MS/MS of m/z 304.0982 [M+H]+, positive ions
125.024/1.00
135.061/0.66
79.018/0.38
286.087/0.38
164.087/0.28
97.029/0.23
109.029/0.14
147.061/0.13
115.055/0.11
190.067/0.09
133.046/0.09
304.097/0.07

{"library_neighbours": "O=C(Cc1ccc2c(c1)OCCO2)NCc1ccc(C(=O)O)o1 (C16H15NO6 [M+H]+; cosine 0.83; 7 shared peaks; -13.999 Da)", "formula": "C16H14FNO4", "fragments": "286.087 C16H13FNO3+; 135.061 C9H8F+; 79.018 C5H3O+", "neutral_losses": "H2O (water) to 286.087", "groups": "carboxylic acid; amide; benzene ring; furan; aryl fluoride", "smiles": "O=C(O)c1ccc(CNC(=O)C2CCc3cc(F)ccc32)o1", "instrument": "Bruker timsTOF Pro 2", "collision_energy": "stepped 20/40/60 eV", "ccs": "168.3"}
